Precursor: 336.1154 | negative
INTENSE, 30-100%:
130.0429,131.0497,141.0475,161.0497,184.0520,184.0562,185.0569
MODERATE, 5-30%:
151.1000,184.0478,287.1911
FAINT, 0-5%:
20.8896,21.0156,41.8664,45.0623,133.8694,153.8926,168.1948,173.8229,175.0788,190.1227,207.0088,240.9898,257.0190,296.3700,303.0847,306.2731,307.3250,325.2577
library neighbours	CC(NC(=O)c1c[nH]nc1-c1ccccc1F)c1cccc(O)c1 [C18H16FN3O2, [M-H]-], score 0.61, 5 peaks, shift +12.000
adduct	[M-H]-
candidate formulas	C19H16FN3O2 (+0.1 ppm), C21H20ClNO (-2.0 ppm), C10H23Cl2F2N5O (-6.2 ppm); 59 CHNOPSFCl formulas within 10 ppm
formula	C19H16FN3O2
precursor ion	C19H15FN3O2-
fragments	184.0520 C10H6N3O-, 131.0497 C9H7O-
smiles	O=C(NC1CCc2ccc(O)cc21)c1c[nH]nc1-c1ccccc1F
instrument	Bruker timsTOF Pro 2
collision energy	40 eV
ccs	189.3
